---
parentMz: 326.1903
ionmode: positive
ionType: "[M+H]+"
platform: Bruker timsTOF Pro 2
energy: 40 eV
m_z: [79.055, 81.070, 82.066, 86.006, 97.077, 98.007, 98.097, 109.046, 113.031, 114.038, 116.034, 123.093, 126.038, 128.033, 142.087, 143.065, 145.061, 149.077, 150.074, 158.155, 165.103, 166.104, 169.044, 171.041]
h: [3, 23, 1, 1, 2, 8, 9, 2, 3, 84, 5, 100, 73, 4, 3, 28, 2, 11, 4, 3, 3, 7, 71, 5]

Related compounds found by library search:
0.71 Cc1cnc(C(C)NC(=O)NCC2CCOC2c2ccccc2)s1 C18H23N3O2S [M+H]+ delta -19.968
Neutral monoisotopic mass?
325.1824
Candidate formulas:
C16H27N3O2S (+1.9 ppm), C13H25F2N3O4 (+5.3 ppm), C9H24FN9OS (+6.7 ppm), C14H26F3N3S (+9.4 ppm); 26 CHNOPSFCl formulas within 10 ppm
Which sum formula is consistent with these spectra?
C16H27N3O2S
Annotate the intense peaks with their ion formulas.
126.038 C6H8NS+, 123.093 C7H11N2+, 114.038 C5H8NS+
Structure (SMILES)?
CC(C)OC1CCC(NC(=O)NCC(C)c2nccs2)CC1
